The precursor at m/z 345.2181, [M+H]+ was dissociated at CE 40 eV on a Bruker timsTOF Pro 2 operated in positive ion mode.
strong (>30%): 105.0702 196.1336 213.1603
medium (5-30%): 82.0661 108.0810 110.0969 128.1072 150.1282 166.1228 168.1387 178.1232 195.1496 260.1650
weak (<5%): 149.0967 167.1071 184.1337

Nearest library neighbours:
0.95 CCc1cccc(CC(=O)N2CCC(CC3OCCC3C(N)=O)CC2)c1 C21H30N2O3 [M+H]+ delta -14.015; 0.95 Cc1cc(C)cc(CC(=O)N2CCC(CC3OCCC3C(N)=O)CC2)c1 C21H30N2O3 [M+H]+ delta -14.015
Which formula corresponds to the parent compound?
C20H28N2O3
Which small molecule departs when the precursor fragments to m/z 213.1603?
C9H8O
Which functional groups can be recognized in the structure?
amide, benzene ring, piperidine
Putative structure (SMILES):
C1CC(CC2OCCC2C(N)=O)CCN1C(=O)Cc1cccc(C)c1
